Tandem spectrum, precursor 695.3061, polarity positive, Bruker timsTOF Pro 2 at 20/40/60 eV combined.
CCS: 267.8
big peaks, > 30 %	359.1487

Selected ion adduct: [2M+Na]+. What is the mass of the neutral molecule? 336.1586. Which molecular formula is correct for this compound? C19H20N4O2.
